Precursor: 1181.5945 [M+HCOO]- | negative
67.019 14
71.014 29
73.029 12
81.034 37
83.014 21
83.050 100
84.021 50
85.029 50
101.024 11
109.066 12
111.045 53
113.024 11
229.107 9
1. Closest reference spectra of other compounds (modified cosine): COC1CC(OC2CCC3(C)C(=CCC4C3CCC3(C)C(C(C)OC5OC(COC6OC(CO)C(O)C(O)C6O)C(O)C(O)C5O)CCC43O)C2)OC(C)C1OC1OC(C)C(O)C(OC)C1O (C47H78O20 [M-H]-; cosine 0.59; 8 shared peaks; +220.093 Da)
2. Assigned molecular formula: C55H92O24
3. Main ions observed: 101.024 C4H5O3-; 85.029 C4H5O2-; 84.021 C4H4O2-; 83.050 C5H7O-; 83.014 C4H3O2-; 73.029 C3H5O2-; 71.014 C3H3O2-; 67.019 C4H3O-
4. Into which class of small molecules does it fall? Steroids and steroid derivatives / Steroidal glycosides
5. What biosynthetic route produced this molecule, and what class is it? Terpenoids > Steroids > Pregnane steroids
6. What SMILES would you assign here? COC1CC(OC2CCC3(C)C(=CCC4(O)C3C(O)C(O)C3(C)C(C(C)O)CCC43O)C2)OC(C)C1OC1CC(OC)C(OC2CC(OC)C(OC3OC(C)C(OC4OC(CO)C(O)C(O)C4O)C(OC)C3O)C(C)O2)C(C)O1
7. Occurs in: Hoya carnosa
8. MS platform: Orbitrap ID-X
9. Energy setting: 60% (normalized)
